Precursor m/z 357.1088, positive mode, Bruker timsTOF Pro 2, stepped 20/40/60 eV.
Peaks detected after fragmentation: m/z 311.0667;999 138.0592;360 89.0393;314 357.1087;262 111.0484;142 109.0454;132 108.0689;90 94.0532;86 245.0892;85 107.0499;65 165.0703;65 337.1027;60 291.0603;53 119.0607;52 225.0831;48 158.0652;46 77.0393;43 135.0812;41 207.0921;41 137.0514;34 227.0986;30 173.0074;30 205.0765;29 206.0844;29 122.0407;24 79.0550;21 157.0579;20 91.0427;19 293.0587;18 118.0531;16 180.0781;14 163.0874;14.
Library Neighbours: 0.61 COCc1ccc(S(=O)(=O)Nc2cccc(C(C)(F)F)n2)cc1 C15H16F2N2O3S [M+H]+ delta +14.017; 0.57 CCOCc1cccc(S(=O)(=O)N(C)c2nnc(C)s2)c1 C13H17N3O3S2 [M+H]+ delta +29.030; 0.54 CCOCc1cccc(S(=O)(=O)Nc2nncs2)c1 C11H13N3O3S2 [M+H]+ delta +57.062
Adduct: [M+H]+
Formula: C16H18F2N2O3S
Fragments: 337.1027 C16H18FN2O3S+; 311.0667 C14H13F2N2O2S+; 291.0603 C14H12FN2O2S+
Rdbe: 8
Groups: sulfonamide, benzene ring, pyridine
Smiles: CCOCc1cccc(S(=O)(=O)Nc2cccc(C(C)(F)F)n2)c1
